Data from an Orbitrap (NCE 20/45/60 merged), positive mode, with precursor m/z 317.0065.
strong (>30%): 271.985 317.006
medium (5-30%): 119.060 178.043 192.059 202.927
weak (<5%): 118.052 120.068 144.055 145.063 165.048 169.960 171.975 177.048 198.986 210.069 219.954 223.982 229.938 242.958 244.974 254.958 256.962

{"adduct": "[M+H]+", "neutral_mass": "315.9993", "precursor_ion": "C10H14BrN4OS+", "fragments": "271.985 C9H11BrN3S+, 202.927 C5H4BrN2S+, 178.043 C8H8N3S+", "neutral_losses": "CH3NO (formamide (or NH3 + CO)) to 271.985", "formula": "C10H13BrN4OS", "rdbe": "6", "groups": "amide; aniline nitrogen; thioether; pyrrolidine; pyrimidine; aryl bromide", "smiles": "CSc1ncc(Br)c(N2CCCC2C(N)=O)n1", "name": "1-[5-bromo-2-(methylsulfanyl)pyrimidin-4-yl]pyrrolidine-2-carboxamide"}
